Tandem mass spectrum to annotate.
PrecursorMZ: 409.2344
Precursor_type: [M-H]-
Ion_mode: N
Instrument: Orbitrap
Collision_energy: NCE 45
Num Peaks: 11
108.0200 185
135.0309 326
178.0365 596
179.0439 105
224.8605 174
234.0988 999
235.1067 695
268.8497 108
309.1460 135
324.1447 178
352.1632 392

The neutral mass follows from [M-H]- as 409.2344 + 1.0073 = 410.2417 Da.
31 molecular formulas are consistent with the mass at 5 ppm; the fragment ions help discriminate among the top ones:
C19H34ClF3N4 -1.8 ppm, 84%
C22H30N6O2 -3.3 ppm, 93%
C14H32ClFN10O -4.0 ppm, 65%
Taking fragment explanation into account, C22H30N6O2 ranks highest (-3.3 ppm; RDBE 11).
Main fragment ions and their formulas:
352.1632 C18H20N6O2-, loss of C4H9
324.1447 C17H18N5O2-, loss of C5H11N
309.1460 C16H17N6O-, loss of C6H12O
235.1067 C10H13N5O2-, loss of C12H16N
234.0988 C10H12N5O2-, loss of C12H17N
179.0439 C6H5N5O2-, loss of C16H24N
178.0365 C6H4N5O2-, loss of C16H25N
135.0309 C5H3N4O-, loss of C17H26N2O
108.0200 C4H2N3O-, loss of C18H27N3O
Answer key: Vesatolimod (C22H30N6O2); SMILES CCCCOc1nc(N)c2c(n1)N(Cc1cccc(CN3CCCC3)c1)CC(=O)N2
Isomers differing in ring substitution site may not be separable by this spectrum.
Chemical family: Organoheterocyclic compounds / Pteridines and derivatives
